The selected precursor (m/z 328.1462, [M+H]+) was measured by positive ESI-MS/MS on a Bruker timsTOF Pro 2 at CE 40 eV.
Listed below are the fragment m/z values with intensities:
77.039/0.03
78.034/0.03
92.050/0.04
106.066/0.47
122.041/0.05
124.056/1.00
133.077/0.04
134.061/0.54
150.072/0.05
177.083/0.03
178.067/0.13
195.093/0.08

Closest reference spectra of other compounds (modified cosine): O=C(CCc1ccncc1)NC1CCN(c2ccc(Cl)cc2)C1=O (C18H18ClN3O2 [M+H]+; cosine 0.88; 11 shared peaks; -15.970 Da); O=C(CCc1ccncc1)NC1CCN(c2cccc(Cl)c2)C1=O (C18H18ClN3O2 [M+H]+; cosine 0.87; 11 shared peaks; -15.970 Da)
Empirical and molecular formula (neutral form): C18H18FN3O2
Which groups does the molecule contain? amide; lactam; benzene ring; pyridine; aryl fluoride
Any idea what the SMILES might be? O=C(CCc1cccnc1)NC1CCN(c2ccccc2F)C1=O
